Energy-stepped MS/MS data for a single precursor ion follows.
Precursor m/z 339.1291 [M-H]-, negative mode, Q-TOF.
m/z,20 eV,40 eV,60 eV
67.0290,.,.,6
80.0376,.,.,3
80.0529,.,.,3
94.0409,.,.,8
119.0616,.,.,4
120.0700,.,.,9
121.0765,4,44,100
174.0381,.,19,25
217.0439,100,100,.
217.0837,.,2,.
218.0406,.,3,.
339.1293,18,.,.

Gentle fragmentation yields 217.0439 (C11H9N2OS-) as the main ion, while stronger fragmentation makes 121.0765 (C7H9N2-) the main ion.
{"fragments": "217.0439 C11H9N2OS-; 174.0381 C10H8NS-; 121.0765 C7H9N2-", "formula": "C18H20N4OS", "smiles": "Cc1nc(-c2ccc(C(=O)NC(c3ncc[nH]3)C(C)C)cc2)cs1"}
